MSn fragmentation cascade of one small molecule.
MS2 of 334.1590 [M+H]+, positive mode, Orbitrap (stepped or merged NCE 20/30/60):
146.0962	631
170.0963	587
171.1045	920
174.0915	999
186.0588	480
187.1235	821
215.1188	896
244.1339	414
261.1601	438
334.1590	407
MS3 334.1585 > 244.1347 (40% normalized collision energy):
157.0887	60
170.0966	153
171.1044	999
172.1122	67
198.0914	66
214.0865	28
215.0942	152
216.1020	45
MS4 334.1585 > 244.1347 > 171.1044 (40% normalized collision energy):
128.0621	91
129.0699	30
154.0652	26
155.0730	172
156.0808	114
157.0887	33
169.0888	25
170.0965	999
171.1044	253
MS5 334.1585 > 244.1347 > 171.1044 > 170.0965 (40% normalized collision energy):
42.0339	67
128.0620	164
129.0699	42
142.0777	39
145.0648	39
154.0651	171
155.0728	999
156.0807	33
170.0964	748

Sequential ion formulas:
C17H24N3O2S+ -(C2H6N2S)-> C15H18NO2+ -(C3H5O2)-> C12H13N+ -(H)-> C12H12N+
{"formula": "C17H23N3O2S", "smiles": "CCOC(=O)C1=C(C)NC(SC)=NC1c1ccc(N(C)C)cc1"}
